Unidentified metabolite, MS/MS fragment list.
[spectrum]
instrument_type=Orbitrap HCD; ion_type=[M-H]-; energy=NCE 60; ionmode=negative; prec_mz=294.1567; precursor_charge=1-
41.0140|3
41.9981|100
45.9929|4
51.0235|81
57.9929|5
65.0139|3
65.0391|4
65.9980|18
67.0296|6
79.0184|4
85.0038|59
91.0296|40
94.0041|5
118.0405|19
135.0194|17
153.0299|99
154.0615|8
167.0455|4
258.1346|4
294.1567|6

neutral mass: 295.1644
fragments: 153.0299 C6H5N2O3-, 135.0194 C6H3N2O2-, 118.0405 C6H4N3-, 51.0235 C4H3-, 41.9981 CNO-
diagnostic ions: 41.9981 = cyanate
formula: C13H21N5O3
groups: amide; primary amine; nitro; pyrrolidine; pyrazole
smiles: CCCc1[nH]nc(C(=O)N2CC(CN)CC2C)c1[N+](=O)[O-]
